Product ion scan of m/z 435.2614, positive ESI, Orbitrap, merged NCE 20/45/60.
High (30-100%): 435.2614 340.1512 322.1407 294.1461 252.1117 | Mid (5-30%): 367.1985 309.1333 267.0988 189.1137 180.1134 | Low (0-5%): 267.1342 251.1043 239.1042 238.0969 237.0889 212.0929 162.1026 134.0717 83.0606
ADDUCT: [M+H]+
NEUTRAL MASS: 434.2543
FORMULA: C23H30N8O
FRAGMENTS: 322.1407 C16H16N7O+; 309.1333 C15H15N7O+; 294.1461 C15H16N7+
CLASS: Diazinanes / Piperazines
SMILES: C1CNCCN1c1ccc(Nc2ncc3cc(C(=O)N(C)C)n(C4CCCC4)c3n2)nc1
NAME: Ribociclib
